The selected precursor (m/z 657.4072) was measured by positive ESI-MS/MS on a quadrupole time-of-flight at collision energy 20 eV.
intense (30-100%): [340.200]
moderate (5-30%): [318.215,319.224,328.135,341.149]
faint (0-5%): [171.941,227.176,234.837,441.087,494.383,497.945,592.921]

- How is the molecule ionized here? [2M+Na]+
- Molecular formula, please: C18H27N3O2
- Exercise: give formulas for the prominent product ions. 340.200 C18H27N3NaO2+
- Deduced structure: CCC(NC(=O)N1CCNC(=O)CC1)C(C)(C)c1ccccc1
- Identified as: N-(2-methyl-2-phenylpentan-3-yl)-5-oxo-1,4-diazepane-1-carboxamide
